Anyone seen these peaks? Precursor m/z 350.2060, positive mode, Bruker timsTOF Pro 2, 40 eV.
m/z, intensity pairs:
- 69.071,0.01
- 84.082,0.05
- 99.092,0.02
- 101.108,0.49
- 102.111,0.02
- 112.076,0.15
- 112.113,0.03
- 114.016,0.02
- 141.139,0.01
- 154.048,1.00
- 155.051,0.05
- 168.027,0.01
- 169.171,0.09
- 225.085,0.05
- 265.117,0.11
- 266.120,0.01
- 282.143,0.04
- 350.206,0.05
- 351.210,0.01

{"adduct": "[M+H]+", "formula": "C16H26F3N3O2", "smiles": "CC1CN(C(=O)C(C)(C)NC(=O)C(F)(F)F)CCN1C1CCCC1", "name": "N-[1-(4-cyclopentyl-3-methylpiperazin-1-yl)-2-methyl-1-oxopropan-2-yl]-2,2,2-trifluoroacetamide"}
